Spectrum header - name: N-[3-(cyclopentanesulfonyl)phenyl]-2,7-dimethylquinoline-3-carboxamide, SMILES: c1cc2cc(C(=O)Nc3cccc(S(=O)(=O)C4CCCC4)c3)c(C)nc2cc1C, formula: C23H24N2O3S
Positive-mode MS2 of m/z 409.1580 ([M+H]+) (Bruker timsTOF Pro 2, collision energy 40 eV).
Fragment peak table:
strong (>30%): 276.126 [C18H16N2O+] 184.077 [C12H10NO+]
medium (5-30%): 409.159 [C23H25N2O3S+] 341.096 [C18H17N2O3S+] 323.086 [C18H15N2O2S+] 156.082 [C11H10N+]
weak (<5%): 324.090 305.075 [C18H13N2OS+]
CCS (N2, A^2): 193.1
